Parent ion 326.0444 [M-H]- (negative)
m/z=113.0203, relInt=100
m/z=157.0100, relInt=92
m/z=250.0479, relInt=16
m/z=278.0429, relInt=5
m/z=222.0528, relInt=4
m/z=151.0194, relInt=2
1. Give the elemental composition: C15H9F4NO3
2. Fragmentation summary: 278.0429 C14H7F3NO2-, 113.0203 C6H3F2-
3. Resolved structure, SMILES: Fc1cc(F)ccc1C(=O)OCC(=O)Nc1cc(F)cc(F)c1
4. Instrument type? Orbitrap ID-X
5. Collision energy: NCE 30%
